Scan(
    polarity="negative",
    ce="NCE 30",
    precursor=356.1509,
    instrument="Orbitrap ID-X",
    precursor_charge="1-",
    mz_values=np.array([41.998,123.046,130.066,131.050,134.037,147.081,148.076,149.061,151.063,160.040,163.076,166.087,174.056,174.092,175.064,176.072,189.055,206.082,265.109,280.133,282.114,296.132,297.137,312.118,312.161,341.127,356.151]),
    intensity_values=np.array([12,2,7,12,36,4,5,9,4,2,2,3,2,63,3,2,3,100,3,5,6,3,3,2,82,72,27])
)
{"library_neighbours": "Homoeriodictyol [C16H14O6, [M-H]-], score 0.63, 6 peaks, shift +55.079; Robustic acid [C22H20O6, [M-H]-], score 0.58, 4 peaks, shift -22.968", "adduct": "[M-H]-", "formula": "C20H23NO5", "smiles": "COc1ccc(OC)c(C(C)NC(=O)CCc2ccc(C(=O)O)cc2)c1"}
